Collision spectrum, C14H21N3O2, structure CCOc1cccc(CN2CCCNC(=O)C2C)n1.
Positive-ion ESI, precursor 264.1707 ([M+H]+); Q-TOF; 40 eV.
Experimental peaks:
mz: 77.039 80.050 81.034 84.081 91.055 93.071 108.045 108.081 113.108 134.061 136.076 137.073 151.087 165.103 179.118 193.134
int: 4 56 11 11 6 9 84 4 5 9 100 47 35 25 21 15
Ion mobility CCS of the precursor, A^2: 160.1
